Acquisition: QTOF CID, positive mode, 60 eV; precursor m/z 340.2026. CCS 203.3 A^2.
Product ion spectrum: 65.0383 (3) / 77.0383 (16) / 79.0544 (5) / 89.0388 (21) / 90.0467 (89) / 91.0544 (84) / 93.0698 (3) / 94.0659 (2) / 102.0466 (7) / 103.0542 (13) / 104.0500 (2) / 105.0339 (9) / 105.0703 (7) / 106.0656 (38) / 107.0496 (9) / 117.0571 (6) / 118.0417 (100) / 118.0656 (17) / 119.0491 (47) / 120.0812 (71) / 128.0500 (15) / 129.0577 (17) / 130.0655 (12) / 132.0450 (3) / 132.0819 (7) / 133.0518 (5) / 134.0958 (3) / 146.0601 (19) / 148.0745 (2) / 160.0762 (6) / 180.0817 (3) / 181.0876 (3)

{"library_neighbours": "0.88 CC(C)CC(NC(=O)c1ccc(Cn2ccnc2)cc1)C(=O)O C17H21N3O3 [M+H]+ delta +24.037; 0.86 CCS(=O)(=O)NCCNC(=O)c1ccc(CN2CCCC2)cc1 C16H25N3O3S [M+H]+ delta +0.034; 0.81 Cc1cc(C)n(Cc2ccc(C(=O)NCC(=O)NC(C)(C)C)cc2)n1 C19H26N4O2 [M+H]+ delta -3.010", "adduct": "[M+H]+", "formula": "C20H25N3O2", "fragments": "120.0812 C8H10N+, 119.0491 C8H7O+, 106.0656 C7H8N+, 91.0544 C7H7+, 90.0467 C7H6+", "rdbe": "10", "smiles": "CCc1ccccc1NC(=O)CNC(=O)c1ccc(CN(C)C)cc1"}
